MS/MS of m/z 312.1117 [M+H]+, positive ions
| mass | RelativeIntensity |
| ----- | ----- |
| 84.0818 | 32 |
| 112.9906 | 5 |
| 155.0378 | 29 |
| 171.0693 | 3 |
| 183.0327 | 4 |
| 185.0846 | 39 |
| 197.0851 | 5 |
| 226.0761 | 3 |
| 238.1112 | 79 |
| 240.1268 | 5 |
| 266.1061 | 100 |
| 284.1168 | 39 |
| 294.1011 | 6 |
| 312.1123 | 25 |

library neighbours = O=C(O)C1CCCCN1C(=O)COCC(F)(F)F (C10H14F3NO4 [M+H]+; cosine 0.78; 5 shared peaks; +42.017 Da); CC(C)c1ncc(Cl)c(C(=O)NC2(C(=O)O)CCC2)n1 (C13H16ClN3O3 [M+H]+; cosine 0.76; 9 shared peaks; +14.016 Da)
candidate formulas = C14H18ClN3O3 (+2.4 ppm), C12H14F5N3O (-4.1 ppm), C11H22ClN3O3S (-8.4 ppm); 42 CHNOPSFCl formulas within 10 ppm
formula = C14H18ClN3O3
smiles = CC(C)c1ncc(Cl)c(C(=O)N(C2CC2)C(C)C(=O)O)n1
name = 2-{1-[5-chloro-2-(propan-2-yl)pyrimidin-4-yl]-N-cyclopropylformamido}propanoic acid
instrument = Bruker timsTOF Pro 2
collision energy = 20 eV
ccs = 164.6
